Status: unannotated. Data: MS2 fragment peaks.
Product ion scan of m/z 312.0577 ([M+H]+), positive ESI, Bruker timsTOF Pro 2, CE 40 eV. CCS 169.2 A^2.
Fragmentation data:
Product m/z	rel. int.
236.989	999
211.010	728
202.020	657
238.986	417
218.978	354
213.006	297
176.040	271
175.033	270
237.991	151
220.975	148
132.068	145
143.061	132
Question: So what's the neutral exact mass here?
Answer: 311.0495
Question: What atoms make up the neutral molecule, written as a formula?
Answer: C13H14ClN3O2S
Question: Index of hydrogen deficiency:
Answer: 8
Question: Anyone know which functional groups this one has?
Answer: alcohol, urea, pyridine, thiophene, aryl chloride
Question: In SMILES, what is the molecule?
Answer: CC(CO)NC(=O)Nc1cccnc1-c1ccc(Cl)s1
